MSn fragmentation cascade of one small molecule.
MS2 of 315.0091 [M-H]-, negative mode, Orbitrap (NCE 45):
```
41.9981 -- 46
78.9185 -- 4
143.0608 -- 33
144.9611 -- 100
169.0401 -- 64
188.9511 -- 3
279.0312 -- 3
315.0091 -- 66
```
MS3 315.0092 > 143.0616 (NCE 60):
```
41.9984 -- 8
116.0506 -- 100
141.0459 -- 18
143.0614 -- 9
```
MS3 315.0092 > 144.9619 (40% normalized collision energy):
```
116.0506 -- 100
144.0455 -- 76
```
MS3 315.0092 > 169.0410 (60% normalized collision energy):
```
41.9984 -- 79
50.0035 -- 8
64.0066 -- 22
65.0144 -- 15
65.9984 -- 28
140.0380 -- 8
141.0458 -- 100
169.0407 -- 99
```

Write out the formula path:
C16H9Cl2N2O- -(C7H2Cl2O)-> C9H7N2-
C16H9Cl2N2O- -(C10H6N2O)-> C6H3Cl2-
C16H9Cl2N2O- -(C6H4Cl2)-> C10H5N2O-
Q: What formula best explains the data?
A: C16H10Cl2N2O
Q: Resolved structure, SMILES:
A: O=C(Nc1cnc2ccccc2c1)c1ccc(Cl)c(Cl)c1
